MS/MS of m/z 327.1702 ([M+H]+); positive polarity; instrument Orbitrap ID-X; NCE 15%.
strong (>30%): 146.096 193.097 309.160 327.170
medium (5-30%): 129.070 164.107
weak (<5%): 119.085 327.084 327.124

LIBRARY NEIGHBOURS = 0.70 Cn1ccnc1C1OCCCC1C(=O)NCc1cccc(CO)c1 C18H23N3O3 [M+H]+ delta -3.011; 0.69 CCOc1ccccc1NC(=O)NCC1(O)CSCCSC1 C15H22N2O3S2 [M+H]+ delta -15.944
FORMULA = C19H22N2O3
SMILES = CCOc1ccc(NC(=O)NCC2(O)Cc3ccccc3C2)cc1
